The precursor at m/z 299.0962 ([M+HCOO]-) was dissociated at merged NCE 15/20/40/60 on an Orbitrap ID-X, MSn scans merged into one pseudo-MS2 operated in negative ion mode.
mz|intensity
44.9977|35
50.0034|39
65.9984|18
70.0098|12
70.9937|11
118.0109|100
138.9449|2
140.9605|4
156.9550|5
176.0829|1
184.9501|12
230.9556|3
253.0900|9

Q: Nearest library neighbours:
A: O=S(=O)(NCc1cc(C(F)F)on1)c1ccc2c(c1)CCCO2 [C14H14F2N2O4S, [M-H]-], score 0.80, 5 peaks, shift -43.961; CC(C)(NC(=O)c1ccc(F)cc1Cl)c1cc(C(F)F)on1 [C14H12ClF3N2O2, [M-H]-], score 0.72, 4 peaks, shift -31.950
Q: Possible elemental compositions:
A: C11H12F2N4O (+0.3 ppm), C11H20F2S2 (+2.2 ppm), C10H19FO4S (-3.2 ppm), C8H13F3N4O2 (-4.2 ppm), C14H11FN4 (+4.8 ppm); 9 CHNOPSFCl formulas within 5 ppm
Q: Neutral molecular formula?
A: C11H12F2N4O
Q: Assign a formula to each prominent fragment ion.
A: 253.0900 C11H11F2N4O-, 118.0109 C4H2F2NO-, 70.0098 C3HFN-, 65.9984 C3NO-, 50.0034 C3N-
Q: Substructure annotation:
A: pyrimidine
Q: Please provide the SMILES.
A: CCc1cc(NCc2cc(C(F)F)on2)ncn1
